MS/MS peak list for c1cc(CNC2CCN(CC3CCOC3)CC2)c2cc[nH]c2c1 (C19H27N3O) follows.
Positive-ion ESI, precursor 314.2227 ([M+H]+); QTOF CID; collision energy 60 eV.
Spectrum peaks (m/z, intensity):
77.040/8(C6H5+) 98.097/2(C6H12N+) 103.055/13 128.050/3(C9H6N+) 130.066/100(C9H8N+)
Collision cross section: 173.4
